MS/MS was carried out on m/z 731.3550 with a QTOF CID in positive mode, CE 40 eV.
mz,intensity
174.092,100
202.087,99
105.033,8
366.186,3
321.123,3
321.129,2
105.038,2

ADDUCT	[2M+H]+
FORMULA	C21H23N3O3
DIAGNOSTIC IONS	105.033 = benzoyl
SMILES	CCNC(=O)c1ccc(NC(=O)C2CCCN2C(=O)c2ccccc2)cc1
NAME	1-benzoyl-N-[4-(ethylcarbamoyl)phenyl]pyrrolidine-2-carboxamide
